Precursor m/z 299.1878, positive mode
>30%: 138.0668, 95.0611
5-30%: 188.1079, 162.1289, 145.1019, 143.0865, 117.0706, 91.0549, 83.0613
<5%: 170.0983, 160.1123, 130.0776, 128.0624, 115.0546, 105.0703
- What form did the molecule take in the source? [M+H]+
- Deduce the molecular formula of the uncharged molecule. C17H22N4O
- Main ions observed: 162.1289 C11H16N+; 145.1019 C11H13+; 143.0865 C11H11+; 138.0668 C6H8N3O+; 117.0706 C9H9+; 95.0611 C5H7N2+; 91.0549 C7H7+; 83.0613 C4H7N2+
- Peaks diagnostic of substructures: 91.0549 = benzyl/tropylium
- What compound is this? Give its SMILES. Cn1nccc1CNC(=O)N1CCC(Cc2ccccc2)C1
- Which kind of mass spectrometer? Bruker timsTOF Pro 2
- Which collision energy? 40 eV
- Collision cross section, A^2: 179.8
